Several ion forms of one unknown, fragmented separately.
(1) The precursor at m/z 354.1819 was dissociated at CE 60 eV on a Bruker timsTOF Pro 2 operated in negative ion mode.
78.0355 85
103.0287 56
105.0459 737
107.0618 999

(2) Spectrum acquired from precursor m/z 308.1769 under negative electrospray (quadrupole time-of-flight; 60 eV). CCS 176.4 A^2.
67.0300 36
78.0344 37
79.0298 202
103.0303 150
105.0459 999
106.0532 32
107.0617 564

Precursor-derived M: 309.1837 from 354.1819 as [M+HCOO]-, 309.1842 from 308.1769 as [M-H]-.
Question: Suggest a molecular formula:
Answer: C19H23N3O
Question: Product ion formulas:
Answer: from the [M-H]- precursor, 107.0617 C6H7N2-; 105.0459 C6H5N2-; 103.0303 C6H3N2-; 79.0298 C4H3N2-; 78.0344 C5H4N-
Question: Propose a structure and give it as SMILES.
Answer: Cc1cccc(C2(NC(=O)C(C)c3cncnc3)CCCC2)c1
